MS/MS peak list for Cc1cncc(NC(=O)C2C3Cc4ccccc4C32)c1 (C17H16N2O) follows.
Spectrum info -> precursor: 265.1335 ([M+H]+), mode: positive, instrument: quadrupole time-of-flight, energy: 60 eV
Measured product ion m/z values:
abundant (>30%): 109.0766 [C6H9N2+] 127.0549 [C10H7+] 128.0627 [C10H8+] | less abundant (5-30%): 80.0500 [C5H6N+] 82.0656 92.0499 [C6H6N+] 135.0564 [C7H7N2O+] | low abundance (<5%): 77.0390 [C6H5+] 93.0448 [C5H5N2+] 94.0528 [C5H6N2+] 102.0471 [C8H6+] 107.0607 [C6H7N2+] 108.0688 [C6H8N2+] 115.0548 [C9H7+]
